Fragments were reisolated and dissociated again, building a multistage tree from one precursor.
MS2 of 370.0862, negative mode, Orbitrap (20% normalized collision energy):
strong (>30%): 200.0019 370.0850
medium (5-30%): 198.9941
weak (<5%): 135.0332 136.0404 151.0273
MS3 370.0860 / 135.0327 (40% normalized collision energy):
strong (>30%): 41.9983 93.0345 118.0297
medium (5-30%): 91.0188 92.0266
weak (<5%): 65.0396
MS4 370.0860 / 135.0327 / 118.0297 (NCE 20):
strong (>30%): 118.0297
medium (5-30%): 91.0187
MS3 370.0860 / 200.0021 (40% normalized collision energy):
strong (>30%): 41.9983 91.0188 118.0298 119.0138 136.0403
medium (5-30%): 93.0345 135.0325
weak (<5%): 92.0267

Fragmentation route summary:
C18H16N3O4S-, minus C11H11N2O2S gives C7H5NO2-, minus HO gives C7H4NO-
C18H16N3O4S-, minus C11H10N2 gives C7H6NO4S-
Adduct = [M-H]-
Formula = C18H17N3O4S
Name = CD73-IN-1
Smiles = NC(=O)c1cc(S(=O)(=O)Nc2ccc3cc(C4CC4)[nH]c3c2)ccc1O
